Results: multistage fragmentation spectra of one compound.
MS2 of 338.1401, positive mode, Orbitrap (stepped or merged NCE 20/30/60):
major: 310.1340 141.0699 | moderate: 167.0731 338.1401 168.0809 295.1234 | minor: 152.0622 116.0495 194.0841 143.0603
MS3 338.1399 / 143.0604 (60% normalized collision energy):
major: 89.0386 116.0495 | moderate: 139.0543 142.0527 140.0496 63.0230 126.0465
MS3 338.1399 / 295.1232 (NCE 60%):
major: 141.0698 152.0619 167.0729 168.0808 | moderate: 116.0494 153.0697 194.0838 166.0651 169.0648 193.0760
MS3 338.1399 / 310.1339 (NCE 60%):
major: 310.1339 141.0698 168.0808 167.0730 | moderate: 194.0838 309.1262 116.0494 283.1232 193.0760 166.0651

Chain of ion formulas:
C21H16N5+, minus HN3 gives C21H15N2+
C21H16N5+, minus N2 gives C21H16N3+
adduct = [M+H]+
formula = C21H15N5
smiles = c1ccc(-c2ccc(-n3nnnc3-c3c[nH]c4ccccc34)cc2)cc1
name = 3-(1-[1,1'-biphenyl]-4-yl-1H-tetraazol-5-yl)-1H-indole
